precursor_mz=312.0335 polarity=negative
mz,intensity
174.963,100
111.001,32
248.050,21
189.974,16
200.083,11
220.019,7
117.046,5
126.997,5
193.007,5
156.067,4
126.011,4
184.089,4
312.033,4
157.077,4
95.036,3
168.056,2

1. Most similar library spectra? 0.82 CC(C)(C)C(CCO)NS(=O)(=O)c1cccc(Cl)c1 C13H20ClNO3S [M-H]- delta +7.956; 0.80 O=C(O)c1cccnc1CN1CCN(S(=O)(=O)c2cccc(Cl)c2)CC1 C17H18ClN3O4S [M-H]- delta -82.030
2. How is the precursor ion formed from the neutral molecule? [M-H]-
3. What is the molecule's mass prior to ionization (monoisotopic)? 313.0400
4. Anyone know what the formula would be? C11H12ClN5O2S
5. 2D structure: O=S(=O)(c1cccc(Cl)c1)N1CCC(c2nn[nH]n2)C1
6. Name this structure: 5-[1-(3-chlorobenzenesulfonyl)pyrrolidin-3-yl]-2H-1,2,3,4-tetrazole
7. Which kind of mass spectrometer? Bruker timsTOF Pro 2
8. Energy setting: 40 eV
